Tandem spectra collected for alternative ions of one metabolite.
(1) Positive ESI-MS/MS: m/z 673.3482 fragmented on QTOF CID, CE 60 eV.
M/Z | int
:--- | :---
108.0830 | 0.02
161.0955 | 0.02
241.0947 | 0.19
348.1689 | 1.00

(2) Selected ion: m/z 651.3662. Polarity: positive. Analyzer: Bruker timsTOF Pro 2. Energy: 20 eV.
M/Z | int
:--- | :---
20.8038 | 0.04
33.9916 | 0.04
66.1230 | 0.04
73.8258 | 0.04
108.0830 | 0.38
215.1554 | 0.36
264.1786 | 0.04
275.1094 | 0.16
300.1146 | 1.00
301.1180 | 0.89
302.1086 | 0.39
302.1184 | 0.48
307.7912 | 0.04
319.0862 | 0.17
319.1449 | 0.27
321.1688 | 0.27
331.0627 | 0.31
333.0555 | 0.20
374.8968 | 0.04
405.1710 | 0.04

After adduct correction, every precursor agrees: 325.1795 from 673.3482 as [2M+Na]+; 325.1795 from 651.3662 as [2M+H]+.
{"formula": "C19H23N3O2", "smiles": "CCn1ccc(CN(C)C(=O)CC2CC(=O)Nc3ccccc32)c1"}
